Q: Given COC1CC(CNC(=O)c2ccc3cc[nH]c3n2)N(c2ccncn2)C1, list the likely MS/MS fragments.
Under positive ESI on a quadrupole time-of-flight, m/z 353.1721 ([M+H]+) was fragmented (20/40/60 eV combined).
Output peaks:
abundant (over 30%) | 117.0456, 353.1735
less abundant (5 to 30%) | 120.0565, 145.0407, 160.0880, 192.1141
low abundance (up to 5%) | 152.0827, 321.1472
